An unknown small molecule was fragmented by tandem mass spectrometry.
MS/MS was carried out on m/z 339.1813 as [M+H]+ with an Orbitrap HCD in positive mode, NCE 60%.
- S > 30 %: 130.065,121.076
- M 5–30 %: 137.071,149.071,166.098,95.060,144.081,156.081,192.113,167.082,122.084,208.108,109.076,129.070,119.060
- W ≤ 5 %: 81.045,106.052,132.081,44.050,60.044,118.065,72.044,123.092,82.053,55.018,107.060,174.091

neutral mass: 338.1743
precursor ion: C19H23N4O2+
fragments: 166.098 C8H12N3O+; 149.071 C8H9N2O+; 137.071 C7H9N2O+; 130.065 C9H8N+; 121.076 C7H9N2+
diagnostic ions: 130.065 = indolylmethyl (quinolinium)
formula: C19H22N4O2
rdbe: 11
groups: amide; alcohol; benzene ring; indole; imidazole
smiles: O=C(NC(CO)Cc1c[nH]c2ccccc12)C1CCc2nccn2C1
